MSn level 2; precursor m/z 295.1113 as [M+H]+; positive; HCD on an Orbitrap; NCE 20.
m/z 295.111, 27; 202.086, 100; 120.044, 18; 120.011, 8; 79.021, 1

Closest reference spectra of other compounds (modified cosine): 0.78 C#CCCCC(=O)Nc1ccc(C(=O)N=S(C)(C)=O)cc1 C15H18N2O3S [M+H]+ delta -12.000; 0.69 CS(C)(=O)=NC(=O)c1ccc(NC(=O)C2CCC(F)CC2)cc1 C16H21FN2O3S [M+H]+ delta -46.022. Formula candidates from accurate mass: C14H18N2O3S (+0.7 ppm), C12H20F2N2S2 (+1.5 ppm), C22H14O (-1.5 ppm), C9H13F3N6O2 (-4.0 ppm), C8H19N6O2PS (+4.2 ppm); 18 CHNOPSFCl formulas within 5 ppm. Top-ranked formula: C14H18N2O3S. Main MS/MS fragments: 202.086 C12H12NO2+; 120.044 C7H6NO+; 120.011 C3H6NO2S+. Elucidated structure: CC1CC1C(=O)Nc1ccc(C(=O)N=S(C)(C)=O)cc1. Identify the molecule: N-[dimethyl(oxo)-lambda6-sulfanylidene]-4-(2-methylcyclopropaneamido)benzamide.
